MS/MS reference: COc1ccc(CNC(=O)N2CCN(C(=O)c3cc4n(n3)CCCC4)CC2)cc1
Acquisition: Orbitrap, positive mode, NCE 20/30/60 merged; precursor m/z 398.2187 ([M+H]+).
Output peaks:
121.0645,100
149.0707,10
235.1555,10
167.0815,7
398.2192,5
269.1288,5
355.2131,5
91.0539,2
